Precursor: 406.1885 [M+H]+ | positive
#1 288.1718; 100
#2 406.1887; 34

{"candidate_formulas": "C22H23N5O3 (+2.8 ppm), C17H31F4NOS2 (+7.2 ppm), C13H30F2N5O3PS (+9.2 ppm); 106 CHNOPSFCl formulas within 10 ppm", "formula": "C22H23N5O3", "fragments": "288.1718 C16H22N3O2+", "rdbe": "14", "smiles": "[nH]1c(C#N)ccc1C(=O)N1CCOCC1c1c(C)nn(-c2cccc(OC)c2)c1C", "instrument": "Bruker timsTOF Pro 2", "collision_energy": "20 eV", "ccs": "205.9"}
